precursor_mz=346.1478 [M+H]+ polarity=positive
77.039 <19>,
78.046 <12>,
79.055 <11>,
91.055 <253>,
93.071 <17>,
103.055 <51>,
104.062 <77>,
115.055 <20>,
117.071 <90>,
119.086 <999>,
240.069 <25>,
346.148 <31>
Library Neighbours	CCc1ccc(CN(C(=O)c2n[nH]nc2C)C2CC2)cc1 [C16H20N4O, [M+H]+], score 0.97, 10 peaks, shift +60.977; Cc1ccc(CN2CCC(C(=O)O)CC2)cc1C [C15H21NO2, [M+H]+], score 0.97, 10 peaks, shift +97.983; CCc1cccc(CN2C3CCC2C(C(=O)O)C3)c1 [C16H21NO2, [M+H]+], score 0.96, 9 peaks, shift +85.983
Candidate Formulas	C19H23NO3S (+1.9 ppm), C14H24ClN5OS (+4.4 ppm), C20H16FN5 (+4.5 ppm), C13H24N5O2PS (+4.9 ppm), C16H19N5O4 (-9.2 ppm); 59 CHNOPSFCl formulas within 10 ppm
Formula	C19H23NO3S
Fragments	119.086 C9H11+; 117.071 C9H9+; 104.062 C8H8+; 103.055 C8H7+; 91.055 C7H7+
Smiles	CCc1ccc(CNC(=O)Cc2cccc(S(=O)(=O)CC)c2)cc1
Name	2-[3-(ethanesulfonyl)phenyl]-N-[(4-ethylphenyl)methyl]acetamide
Instrument	Bruker timsTOF Pro 2
Collision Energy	stepped 20/40/60 eV
Ccs	180.5
